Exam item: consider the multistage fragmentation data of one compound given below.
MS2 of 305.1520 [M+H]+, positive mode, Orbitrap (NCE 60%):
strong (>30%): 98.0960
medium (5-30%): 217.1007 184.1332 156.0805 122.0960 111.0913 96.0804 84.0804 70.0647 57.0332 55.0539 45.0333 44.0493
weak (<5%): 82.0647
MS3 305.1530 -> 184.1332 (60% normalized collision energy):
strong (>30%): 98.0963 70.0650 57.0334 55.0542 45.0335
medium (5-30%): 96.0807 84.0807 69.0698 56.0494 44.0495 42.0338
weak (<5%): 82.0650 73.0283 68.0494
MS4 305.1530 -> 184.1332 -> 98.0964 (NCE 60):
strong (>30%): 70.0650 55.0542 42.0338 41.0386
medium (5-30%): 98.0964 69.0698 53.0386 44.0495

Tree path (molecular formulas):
C13H25N2O4S+ -(C3H7NO2S)-> C10H18NO2+ -(C4H6O2)-> C6H12N+
{"formula": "C13H24N2O4S", "smiles": "O=S(=O)(NC1CCCN(CC2COCCO2)C1)C1CC1"}
